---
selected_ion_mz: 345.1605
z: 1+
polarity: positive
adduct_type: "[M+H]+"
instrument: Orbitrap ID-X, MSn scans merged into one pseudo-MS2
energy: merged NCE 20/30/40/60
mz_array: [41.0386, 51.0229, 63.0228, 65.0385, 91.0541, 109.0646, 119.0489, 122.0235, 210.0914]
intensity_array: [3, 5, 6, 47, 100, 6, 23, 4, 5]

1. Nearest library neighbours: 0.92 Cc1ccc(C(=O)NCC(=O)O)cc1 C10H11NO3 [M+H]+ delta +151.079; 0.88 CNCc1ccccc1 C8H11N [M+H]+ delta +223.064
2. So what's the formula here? C22H20N2O2
3. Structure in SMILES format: Cc1ccc(C2=NN(C(=O)c3ccccc3C)C(c3ccco3)C2)cc1
